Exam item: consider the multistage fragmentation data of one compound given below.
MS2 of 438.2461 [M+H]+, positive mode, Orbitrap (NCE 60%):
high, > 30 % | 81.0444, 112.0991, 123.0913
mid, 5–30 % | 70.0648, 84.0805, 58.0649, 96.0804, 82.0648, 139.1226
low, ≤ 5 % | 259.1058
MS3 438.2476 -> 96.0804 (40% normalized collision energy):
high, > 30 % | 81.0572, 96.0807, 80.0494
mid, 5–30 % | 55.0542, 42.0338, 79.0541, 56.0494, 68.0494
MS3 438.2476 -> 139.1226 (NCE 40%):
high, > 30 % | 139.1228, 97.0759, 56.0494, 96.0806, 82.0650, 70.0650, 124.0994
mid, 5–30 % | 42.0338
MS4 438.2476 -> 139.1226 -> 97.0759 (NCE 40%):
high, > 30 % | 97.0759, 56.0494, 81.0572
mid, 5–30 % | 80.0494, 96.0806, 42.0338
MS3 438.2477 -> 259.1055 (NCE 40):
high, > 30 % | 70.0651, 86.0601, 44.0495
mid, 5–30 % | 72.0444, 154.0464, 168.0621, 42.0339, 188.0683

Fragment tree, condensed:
C22H31F3N5O+ -(C16H21F3N4O)-> C6H10N+
C22H31F3N5O+ -(C14H16F3N3O)-> C8H15N2+ -(C3H6)-> C5H9N2+
C22H31F3N5O+ -(C10H17N3)-> C12H14F3N2O+
1. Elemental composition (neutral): C22H30F3N5O
2. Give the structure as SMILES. CC(C(=O)Nc1ccccc1C(F)(F)F)N1CCCN(Cc2nccn2C(C)C)CC1
